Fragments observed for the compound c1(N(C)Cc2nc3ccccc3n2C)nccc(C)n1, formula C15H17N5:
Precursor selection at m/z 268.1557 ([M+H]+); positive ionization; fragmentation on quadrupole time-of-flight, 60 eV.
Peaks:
77.0388 41 C6H5+
92.0499 26
103.0420 55
104.0494 20
117.0575 20
128.0499 27 C9H6N+
129.0457 18 C8H5N2+
145.0766 100 C9H9N2+
